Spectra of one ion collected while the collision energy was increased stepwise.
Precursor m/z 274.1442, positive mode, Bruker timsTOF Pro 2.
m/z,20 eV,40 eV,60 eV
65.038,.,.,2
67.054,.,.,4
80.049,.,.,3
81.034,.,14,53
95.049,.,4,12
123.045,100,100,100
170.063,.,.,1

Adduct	[M+H]+
Fragments	123.045 C7H7O2+; 95.049 C6H7O+; 81.034 C5H5O+
Formula	C16H19NO3
Smiles	CCCOc1ccccc1NC(=O)c1cc(C)oc1C
Name	2,5-dimethyl-N-(2-propoxyphenyl)furan-3-carboxamide
